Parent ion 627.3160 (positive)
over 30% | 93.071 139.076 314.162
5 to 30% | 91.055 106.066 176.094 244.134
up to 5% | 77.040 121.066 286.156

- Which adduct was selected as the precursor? [2M+H]+
- From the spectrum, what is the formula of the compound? C16H19N5O2
- Give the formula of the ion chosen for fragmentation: C32H39N10O4+
- Which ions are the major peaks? 314.162 C16H20N5O2+, 244.134 C15H18NO2+, 176.094 C8H10N5+, 139.076 C8H11O2+, 106.066 C7H8N+, 93.071 C7H9+, 91.055 C7H7+, 77.040 C6H5+
- Which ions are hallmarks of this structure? 91.055 = benzyl/tropylium; 77.040 = phenyl
- Canonical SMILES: O=C(Nc1ccc(Cc2nnn[nH]2)cc1)C1CC12CCOCC2
- Which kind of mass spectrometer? Bruker timsTOF Pro 2
- CE: 40 eV
- CCS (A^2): 253.9
